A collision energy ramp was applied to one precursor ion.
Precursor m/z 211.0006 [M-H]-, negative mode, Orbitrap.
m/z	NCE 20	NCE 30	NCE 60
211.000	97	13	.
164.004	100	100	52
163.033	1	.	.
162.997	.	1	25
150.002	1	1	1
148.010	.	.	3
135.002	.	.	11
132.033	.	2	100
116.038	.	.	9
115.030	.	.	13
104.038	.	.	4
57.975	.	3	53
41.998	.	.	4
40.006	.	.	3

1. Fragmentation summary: 164.004 C7H4N2OS-; 162.997 C7H3N2OS-; 135.002 C6H3N2S-; 115.030 C7H3N2-; 57.975 CNS-
2. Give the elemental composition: C8H8N2OS2
3. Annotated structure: CSC1=N[S+]([O-])c2ccccc2N1
